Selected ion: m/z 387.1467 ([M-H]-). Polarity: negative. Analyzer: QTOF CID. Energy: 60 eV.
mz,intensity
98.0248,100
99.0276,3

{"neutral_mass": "388.1535", "formula": "C22H20N4O3", "precursor_ion": "C22H19N4O3-", "fragments": "98.0248 C4H4NO2-", "groups": "amide; imide; benzene ring; pyrazole", "smiles": "c1cc(-n2nc(C)cc2NC(=O)c2cccc(N3C(=O)CCC3=O)c2)ccc1C"}
